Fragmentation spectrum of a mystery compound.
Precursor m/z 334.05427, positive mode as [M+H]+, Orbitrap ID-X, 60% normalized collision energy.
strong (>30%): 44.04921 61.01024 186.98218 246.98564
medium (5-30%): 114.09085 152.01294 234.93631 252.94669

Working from [M+H]+: M = 334.05427 - 1.0073 = 333.0470 Da.
Formula: C13H17Cl2N3OS, +0.2 ppm, RDBE 6 (one of 45 candidates at 5 ppm).
Given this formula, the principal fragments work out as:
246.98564 C9H9Cl2N2S+, loss of morpholine (C4H9NO)
114.09085 C6H12NO+, loss of C7H6Cl2N2S
44.04921 C2H6N+, loss of C11H12Cl2N2OS
For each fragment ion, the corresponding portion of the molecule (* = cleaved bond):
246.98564 *CCNC(=S)Nc1ccc(Cl)c(Cl)c1
114.09085 *CCN1CCOCC1
Here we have N-(3,4-dichlorophenyl)-N'-[2-(4-morpholinyl)ethyl]thiourea, C13H17Cl2N3OS, whose SMILES is c1cc(NC(=S)NCCN2CCOCC2)cc(Cl)c1Cl.
